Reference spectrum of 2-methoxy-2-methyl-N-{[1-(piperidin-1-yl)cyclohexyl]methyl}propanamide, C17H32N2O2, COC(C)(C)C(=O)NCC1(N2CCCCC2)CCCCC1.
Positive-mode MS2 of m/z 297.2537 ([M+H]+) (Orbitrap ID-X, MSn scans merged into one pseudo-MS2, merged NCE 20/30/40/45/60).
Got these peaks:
(55.0542) 0.23 (C4H7+) | (58.0651) 0.34 (C3H8N+) | (67.0541) 0.31 (C5H7+) | (69.0334) 0.06 (C4H5O+) | (73.0647) 0.68 (C4H9O+) | (86.0600) 0.07 (C4H8NO+) | (86.0963) 0.73 (C5H12N+) | (93.0698) 0.13 (C7H9+) | (95.0854) 0.53 (C7H11+) | (110.0964) 0.09 (C7H12N+) | (112.1120) 0.18 (C7H14N+) | (118.0863) 0.08 (C5H12NO2+) | (152.1434) 0.69 (C10H18N+) | (180.1383) 0.18 (C11H18NO+) | (212.1648) 0.51 (C12H22NO2+) | (297.2542) 1.00 (C17H33N2O2+).
